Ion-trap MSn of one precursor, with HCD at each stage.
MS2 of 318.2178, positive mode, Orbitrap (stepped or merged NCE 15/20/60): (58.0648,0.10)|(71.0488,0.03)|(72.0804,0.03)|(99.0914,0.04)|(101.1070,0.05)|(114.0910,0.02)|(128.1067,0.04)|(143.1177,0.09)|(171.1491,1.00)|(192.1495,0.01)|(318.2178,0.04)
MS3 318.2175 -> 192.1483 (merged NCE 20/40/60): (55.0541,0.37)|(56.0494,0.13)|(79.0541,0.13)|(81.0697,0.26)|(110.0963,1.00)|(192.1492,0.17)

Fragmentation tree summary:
C18H28N3O2+ -(C7H10O2)-> C11H18N3+
Question: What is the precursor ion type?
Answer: [M+H]+
Question: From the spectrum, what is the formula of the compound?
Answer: C18H27N3O2
Question: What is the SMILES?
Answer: Cc1ccc(NC(=O)N2CCCN(C3CCOC3)CC2)cc1C
